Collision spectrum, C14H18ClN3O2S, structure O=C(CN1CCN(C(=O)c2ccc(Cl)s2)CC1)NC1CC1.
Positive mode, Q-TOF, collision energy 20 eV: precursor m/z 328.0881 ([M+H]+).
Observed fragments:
99.092=72 [C5H11N2+]
144.951=7 [C5H2ClOS+]
166.134=2 [C9H16N3+]
187.994=6 [C7H7ClNOS+]
243.036=100 [C10H12ClN2OS+]
328.088=56 [C14H19ClN3O2S+]
